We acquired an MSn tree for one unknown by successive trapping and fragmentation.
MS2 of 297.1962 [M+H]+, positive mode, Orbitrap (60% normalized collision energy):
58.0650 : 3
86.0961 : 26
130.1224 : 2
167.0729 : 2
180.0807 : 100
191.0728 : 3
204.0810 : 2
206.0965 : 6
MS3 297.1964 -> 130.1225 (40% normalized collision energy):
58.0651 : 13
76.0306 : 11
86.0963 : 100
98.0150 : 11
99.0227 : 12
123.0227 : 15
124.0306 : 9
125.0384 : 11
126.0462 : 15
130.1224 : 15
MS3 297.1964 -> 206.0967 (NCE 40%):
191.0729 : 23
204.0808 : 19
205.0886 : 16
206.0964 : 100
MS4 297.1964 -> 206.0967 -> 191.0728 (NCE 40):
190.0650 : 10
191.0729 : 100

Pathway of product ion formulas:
C19H25N2O+ -(C12H9N)-> C7H16NO+
C19H25N2O+ -(C4H13NO)-> C15H12N+ -(CH3)-> C14H9N+
1. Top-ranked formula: C19H24N2O
2. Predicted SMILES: CCN(CC)CC(O)Cn1c2ccccc2c2ccccc21
